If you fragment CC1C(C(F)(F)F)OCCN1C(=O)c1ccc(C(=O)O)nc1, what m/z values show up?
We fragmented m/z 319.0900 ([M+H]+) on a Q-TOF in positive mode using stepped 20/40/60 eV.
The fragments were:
major (above 30% of base peak): 70.029; 196.058; 273.085; 301.080; 319.091
moderate (5-30%): 78.034; 88.039; 89.020; 109.026; 152.068
minor (below 5%): 106.030; 108.045; 291.093
Ion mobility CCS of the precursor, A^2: 171.1
